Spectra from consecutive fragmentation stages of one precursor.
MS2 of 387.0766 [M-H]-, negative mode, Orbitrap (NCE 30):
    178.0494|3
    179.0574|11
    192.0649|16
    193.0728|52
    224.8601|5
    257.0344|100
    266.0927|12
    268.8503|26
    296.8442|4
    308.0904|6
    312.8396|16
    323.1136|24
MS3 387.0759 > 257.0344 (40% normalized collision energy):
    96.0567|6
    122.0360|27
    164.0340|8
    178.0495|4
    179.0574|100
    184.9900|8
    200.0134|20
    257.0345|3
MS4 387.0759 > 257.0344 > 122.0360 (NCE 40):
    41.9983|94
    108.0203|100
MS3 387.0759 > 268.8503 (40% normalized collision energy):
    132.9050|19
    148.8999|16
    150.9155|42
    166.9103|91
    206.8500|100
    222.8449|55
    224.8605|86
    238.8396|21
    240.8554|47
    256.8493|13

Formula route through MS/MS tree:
C17H15N4O5S- -(C9H6O)-> C8H9N4O4S-
{"formula": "C17H16N4O5S", "smiles": "Cn1c(=O)c2c(nc(S(C)(=O)=O)n2C)n(CC#Cc2cccc(O)c2)c1=O"}
